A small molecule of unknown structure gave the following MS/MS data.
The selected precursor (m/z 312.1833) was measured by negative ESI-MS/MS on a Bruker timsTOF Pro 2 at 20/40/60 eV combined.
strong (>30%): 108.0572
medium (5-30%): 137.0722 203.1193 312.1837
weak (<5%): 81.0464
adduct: [M-H]-
formula: C17H23N5O
smiles: Cc1cc(C)c(C(=O)N2CCCC2Cn2cc(C3CC3)nn2)[nH]1
name: 4-cyclopropyl-1-{[(2S)-1-(3,5-dimethyl-1H-pyrrole-2-carbonyl)pyrrolidin-2-yl]methyl}-1H-1,2,3-triazole
